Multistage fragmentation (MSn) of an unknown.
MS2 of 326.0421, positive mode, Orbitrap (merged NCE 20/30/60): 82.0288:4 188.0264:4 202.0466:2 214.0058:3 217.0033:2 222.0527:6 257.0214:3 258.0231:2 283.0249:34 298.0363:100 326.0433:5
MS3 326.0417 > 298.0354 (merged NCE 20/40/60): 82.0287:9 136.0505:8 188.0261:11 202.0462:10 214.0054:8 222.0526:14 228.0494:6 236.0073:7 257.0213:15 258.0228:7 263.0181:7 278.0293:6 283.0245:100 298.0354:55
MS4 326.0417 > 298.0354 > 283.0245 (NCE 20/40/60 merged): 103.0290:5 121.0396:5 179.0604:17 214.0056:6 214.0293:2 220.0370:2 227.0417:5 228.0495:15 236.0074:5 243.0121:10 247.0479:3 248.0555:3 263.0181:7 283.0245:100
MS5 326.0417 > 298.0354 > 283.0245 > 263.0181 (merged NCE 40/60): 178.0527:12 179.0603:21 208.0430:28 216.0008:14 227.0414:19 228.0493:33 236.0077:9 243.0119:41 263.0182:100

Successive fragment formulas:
C13H8ClF3N5+ -(N2)-> C13H8ClF3N3+ -(HN)-> C13H7ClF3N2+ -(FH)-> C13H6ClF2N2+
Adduct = [M+H]+
Formula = C13H7ClF3N5
Smiles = FC(F)(F)c1cc(-c2cncc(-c3nn[nH]n3)c2)ccc1Cl
